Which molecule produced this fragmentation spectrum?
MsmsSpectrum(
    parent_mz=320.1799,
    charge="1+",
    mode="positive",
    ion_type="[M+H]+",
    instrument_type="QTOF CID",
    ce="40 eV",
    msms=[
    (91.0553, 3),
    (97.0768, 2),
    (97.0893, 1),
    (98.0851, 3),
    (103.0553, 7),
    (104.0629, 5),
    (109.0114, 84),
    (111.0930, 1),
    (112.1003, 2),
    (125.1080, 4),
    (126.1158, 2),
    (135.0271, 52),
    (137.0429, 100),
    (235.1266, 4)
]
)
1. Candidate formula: C17H25N3OS
2. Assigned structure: O=C(CN1CCN(CCSc2ccccc2)CC1)NC1CC1
